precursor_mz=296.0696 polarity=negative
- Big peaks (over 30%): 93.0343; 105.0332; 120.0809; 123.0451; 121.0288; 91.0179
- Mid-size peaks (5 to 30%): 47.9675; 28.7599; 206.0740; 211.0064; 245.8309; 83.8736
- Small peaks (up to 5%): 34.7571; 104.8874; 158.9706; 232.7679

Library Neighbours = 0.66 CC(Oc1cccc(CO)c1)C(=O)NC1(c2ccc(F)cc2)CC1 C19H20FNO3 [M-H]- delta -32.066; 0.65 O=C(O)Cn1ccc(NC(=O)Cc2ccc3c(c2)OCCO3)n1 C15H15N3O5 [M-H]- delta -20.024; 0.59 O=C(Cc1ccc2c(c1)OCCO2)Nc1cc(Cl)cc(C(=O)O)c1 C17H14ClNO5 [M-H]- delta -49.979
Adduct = [M-H]-
Formula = C14H16ClNO4
Fragments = 123.0451 C7H7O2-; 121.0288 C7H5O2-; 105.0332 C7H5O-; 93.0343 C6H5O-; 91.0179 C6H3O-
Smiles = c1c(NC(=O)C(C)OCC2CC2)ccc(Cl)c1C(=O)O
Instrument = Bruker timsTOF Pro 2
Collision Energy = 60 eV
Ccs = 179.3
